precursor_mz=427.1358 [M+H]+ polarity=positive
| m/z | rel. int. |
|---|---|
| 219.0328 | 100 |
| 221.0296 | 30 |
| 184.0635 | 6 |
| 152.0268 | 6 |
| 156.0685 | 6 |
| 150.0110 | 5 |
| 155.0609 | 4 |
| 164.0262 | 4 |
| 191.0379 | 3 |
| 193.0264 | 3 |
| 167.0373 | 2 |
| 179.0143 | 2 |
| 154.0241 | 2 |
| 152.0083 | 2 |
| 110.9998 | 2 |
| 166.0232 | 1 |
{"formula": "C22H23ClN4OS", "groups": "amide, tertiary amine, thioether, benzene ring, pyrazole, aryl chloride", "smiles": "Cc1c(C(=O)Nc2ccc(CN3CCSCC3)cc2)cnn1-c1cccc(Cl)c1", "instrument": "Bruker timsTOF Pro 2", "collision_energy": "60 eV", "ccs": "222.2"}
